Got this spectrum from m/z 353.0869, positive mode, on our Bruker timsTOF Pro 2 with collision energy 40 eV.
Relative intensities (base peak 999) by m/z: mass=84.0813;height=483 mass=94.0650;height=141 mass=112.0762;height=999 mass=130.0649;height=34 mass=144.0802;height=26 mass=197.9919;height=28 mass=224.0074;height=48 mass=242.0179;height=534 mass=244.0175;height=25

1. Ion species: [M+H]+
2. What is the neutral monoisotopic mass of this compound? 352.0786
3. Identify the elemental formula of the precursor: C16H22BrN2O2+
4. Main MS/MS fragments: 242.0179 C10H13BrNO+; 224.0074 C10H11BrN+; 130.0649 C9H8N+; 112.0762 C6H10NO+; 94.0650 C6H8N+; 84.0813 C5H10N+
5. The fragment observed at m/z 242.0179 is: C10H13BrNO+
6. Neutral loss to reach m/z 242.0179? C6H9NO
7. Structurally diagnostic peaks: 84.0813 = tetrahydropyridinium (piperidine type)
8. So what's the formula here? C16H21BrN2O2
9. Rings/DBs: 7
10. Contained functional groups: amide, secondary amine, benzene ring, piperidine, morpholine, aryl bromide
11. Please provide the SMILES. O=C(C1CCNCC1)N1CCOC(c2ccccc2Br)C1
12. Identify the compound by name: 2-(2-bromophenyl)-4-(piperidine-4-carbonyl)morpholine
